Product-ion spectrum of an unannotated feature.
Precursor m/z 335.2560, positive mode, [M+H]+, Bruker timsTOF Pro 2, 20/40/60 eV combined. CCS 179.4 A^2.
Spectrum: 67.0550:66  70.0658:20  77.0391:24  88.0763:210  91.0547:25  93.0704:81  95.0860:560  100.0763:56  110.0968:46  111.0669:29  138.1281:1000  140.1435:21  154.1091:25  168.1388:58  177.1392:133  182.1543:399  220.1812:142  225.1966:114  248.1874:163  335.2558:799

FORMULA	C17H30N6O
SMILES	CC(NCC1(N2CCOCC2)CCCCC1)c1nnnn1C1CC1
